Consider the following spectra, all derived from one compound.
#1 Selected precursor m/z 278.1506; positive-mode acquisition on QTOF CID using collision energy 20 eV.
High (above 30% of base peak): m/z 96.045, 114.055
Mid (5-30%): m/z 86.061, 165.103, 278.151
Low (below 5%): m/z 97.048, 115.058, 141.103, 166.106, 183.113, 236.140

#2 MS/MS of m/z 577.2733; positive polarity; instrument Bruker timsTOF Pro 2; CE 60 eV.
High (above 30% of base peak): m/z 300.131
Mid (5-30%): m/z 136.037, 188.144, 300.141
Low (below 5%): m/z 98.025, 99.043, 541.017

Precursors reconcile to 277.1433 from 278.1506 as [M+H]+, 277.1420 from 577.2733 as [2M+Na]+.
Predicted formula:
C14H19N3O3
Main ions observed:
from the [M+H]+ precursor, 165.103 C9H13N2O+; 114.055 C5H8NO2+; 96.045 C5H6NO+; 86.061 C4H8NO+
Predicted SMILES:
CC(=O)N(C)CC(=O)N1CCC(Oc2ccncc2)C1
